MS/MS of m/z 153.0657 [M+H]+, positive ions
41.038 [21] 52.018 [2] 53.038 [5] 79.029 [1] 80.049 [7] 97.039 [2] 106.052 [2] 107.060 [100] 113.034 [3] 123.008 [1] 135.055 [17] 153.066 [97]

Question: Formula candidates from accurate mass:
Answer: C7H8N2O2 (-1.0 ppm)
Question: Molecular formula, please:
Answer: C7H8N2O2
Question: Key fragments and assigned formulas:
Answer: 135.055 C7H7N2O+, 107.060 C6H7N2+, 41.038 C3H5+
Question: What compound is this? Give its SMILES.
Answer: C=CCn1ccnc1C(=O)O
Question: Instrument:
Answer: Orbitrap ID-X
Question: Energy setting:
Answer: stepped or merged NCE 20/30/60
